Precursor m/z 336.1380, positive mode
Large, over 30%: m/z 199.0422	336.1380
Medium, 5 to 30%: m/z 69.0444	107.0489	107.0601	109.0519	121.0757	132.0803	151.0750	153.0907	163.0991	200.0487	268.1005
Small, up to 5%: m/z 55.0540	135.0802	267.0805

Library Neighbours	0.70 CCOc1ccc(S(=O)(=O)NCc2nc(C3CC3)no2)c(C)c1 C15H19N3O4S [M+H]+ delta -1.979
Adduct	[M+H]+
Neutral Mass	335.1304
Formula	C16H21N3O3S
Fragments	199.0422 C9H11O3S+; 121.0757 C7H9N2+; 69.0444 C3H5N2+
Smiles	S(=O)(=O)(c1ccc(OCC)cc1C)N1CCCC1c1ncc[nH]1
Instrument	Orbitrap ID-X
Collision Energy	NCE 30%
